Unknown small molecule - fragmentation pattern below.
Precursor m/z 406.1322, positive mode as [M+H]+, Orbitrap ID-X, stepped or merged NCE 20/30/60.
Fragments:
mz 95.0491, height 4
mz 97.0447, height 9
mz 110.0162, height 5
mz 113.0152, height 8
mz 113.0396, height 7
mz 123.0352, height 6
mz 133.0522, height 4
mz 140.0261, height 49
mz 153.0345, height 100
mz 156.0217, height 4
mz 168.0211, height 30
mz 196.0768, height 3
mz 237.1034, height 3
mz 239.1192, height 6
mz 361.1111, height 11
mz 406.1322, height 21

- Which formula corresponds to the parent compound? C20H21ClFN3O3
- Structure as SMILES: c1cc(Cl)ccc1C(C(N)=O)N1CCN(C(=O)c2cc(F)ccc2OC)CC1
